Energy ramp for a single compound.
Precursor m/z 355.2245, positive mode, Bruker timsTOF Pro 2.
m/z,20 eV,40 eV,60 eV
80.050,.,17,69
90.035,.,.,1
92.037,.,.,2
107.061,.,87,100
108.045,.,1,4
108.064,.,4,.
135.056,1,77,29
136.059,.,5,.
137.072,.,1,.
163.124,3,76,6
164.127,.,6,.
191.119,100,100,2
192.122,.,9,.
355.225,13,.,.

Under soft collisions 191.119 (C11H15N2O+) leads; under hard collisions 107.061 (C6H7N2+) leads.
What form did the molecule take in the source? [M+H]+
Assign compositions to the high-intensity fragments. 191.119 C11H15N2O+, 163.124 C10H15N2+, 135.056 C7H7N2O+, 107.061 C6H7N2+, 80.050 C5H6N+
Provide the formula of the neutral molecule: C19H26N6O
What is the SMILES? CC(C)Cn1ncc(C(=O)N2CCN(c3cccnn3)CC2)c1C1CC1
